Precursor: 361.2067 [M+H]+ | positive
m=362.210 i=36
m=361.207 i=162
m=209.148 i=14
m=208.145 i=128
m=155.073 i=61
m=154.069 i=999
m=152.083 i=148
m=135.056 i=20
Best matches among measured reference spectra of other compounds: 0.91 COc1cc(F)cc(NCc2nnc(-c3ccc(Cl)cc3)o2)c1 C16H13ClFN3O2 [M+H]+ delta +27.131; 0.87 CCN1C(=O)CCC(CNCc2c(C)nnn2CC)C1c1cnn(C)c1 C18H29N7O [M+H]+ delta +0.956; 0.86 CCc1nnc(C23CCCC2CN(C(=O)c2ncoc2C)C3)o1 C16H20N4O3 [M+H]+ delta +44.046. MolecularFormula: C19H28N4OS. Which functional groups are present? amide; pyrazole; thiazole. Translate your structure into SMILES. CCC(C)(NC(=O)c1cc(C2CC2)n(C(C)(C)C)n1)c1nc(C)cs1. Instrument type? Bruker timsTOF Pro 2. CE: 20 eV. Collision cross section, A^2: 192.1.
